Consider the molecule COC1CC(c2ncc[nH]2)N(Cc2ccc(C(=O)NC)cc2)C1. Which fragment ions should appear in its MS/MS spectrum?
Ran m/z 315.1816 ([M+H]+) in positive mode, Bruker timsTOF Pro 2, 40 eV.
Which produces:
120.0812 Th / 0.66, 148.0761 Th / 1.00, 215.1183 Th / 0.06, 247.1447 Th / 0.10
CCS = 173.5
